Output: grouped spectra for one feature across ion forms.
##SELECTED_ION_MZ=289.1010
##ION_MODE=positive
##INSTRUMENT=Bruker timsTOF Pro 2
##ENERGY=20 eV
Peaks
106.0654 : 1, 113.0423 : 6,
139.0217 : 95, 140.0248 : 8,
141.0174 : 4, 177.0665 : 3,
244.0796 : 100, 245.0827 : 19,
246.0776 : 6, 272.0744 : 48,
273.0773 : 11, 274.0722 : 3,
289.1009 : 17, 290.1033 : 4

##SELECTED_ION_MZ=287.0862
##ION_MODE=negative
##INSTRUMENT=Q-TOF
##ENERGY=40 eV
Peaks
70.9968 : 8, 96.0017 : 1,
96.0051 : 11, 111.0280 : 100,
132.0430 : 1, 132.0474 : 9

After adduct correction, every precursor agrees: 288.0937 from 289.1010 as [M+H]+; 288.0935 from 287.0862 as [M-H]-.
{"formula": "C15H16N2O2S", "fragments": "from the [M+H]+ precursor, 272.0744 C15H14NO2S+; 244.0796 C14H14NOS+; 177.0665 C9H9N2O2+; 139.0217 C7H7OS+; 113.0423 C6H9S+", "smiles": "Cc1cc(C(=O)Nc2ccc(CC(N)=O)cc2)sc1C"}
